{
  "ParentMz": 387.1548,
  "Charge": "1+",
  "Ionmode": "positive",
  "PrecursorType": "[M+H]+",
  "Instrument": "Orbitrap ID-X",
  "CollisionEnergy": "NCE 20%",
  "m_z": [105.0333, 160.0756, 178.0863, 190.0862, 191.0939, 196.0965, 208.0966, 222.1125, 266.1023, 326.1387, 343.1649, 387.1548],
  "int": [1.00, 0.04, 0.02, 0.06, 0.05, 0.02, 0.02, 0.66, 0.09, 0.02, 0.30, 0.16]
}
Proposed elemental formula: C20H22N2O6. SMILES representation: COc1cc(N2CC(CNC(=O)c3ccccc3)OC2=O)cc(OC)c1OC.
